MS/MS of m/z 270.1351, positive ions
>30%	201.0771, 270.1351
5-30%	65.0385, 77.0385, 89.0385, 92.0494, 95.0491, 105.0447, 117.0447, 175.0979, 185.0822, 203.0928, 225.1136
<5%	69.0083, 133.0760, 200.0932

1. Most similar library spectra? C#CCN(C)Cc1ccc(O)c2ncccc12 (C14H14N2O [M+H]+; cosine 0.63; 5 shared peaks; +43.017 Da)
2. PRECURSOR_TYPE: [M+H]+
3. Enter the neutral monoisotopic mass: 269.1277
4. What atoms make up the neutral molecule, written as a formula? C14H15N5O
5. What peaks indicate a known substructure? 77.0385 = phenyl
6. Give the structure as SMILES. C(=O)(Nc1nc(C)n(-c2ccccc2)n1)C(C)(C)C#N
7. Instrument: Orbitrap ID-X, MSn scans merged into one pseudo-MS2
8. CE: NCE 20/40/45/60 merged
